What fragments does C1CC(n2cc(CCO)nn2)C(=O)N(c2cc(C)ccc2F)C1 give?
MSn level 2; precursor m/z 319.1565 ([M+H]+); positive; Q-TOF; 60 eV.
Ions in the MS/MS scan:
m/z 83.0298 I 11
m/z 91.0547 I 11
m/z 109.0452 I 61
m/z 116.0497 I 12
m/z 124.0564 I 11
m/z 125.0639 I 14
m/z 136.0561 I 100
m/z 138.0716 I 29
m/z 176.0872 I 11
m/z 178.1031 I 44
m/z 206.0978 I 15
